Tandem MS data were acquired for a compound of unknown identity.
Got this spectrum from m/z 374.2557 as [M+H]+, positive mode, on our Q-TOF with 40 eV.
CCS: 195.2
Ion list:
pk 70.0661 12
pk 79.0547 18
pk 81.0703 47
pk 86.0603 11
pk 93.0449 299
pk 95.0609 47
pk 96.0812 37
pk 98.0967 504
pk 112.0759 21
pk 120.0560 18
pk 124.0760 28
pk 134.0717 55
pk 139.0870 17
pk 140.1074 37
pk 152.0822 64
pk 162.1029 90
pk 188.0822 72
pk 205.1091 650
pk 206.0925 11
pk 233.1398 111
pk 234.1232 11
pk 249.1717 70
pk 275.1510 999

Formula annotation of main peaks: 275.1510 C14H19N4O2+, 233.1398 C12H17N4O+, 205.1091 C10H13N4O+, 98.0967 C6H12N+, 93.0449 C5H5N2+. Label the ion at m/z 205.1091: C10H13N4O+. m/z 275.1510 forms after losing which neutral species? C6H13N. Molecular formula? C20H31N5O2. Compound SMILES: C1CC(N(Cc2cncnc2)C(C)=O)CCN(C(=O)NCC2CCCC2)C1.
